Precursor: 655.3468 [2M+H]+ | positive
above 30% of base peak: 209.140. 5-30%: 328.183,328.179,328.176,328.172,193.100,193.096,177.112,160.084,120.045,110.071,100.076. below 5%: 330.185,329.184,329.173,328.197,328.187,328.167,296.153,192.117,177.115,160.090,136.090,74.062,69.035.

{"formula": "C17H21N5O2", "groups": "amide; methoxy; pyridine; pyrrolidine", "smiles": "COC1CC(c2nc(C3CC3)n[nH]2)N(C(=O)Cc2cccnc2)C1", "name": "1-[(2S,4R)-2-(3-cyclopropyl-1H-1,2,4-triazol-5-yl)-4-methoxypyrrolidin-1-yl]-2-(pyridin-3-yl)ethan-1-one", "instrument": "Bruker timsTOF Pro 2", "collision_energy": "60 eV", "ccs": "252.9"}
